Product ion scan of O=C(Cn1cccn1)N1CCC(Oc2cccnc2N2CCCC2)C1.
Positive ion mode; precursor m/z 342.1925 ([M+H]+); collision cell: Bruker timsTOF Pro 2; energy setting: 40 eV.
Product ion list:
70.0650 4
81.0450 15
82.0651 2
111.0546 2
122.0603 2
123.0556 21
138.0670 5
163.0870 14
165.1029 100
178.0982 7
234.1611 3
342.1912 5
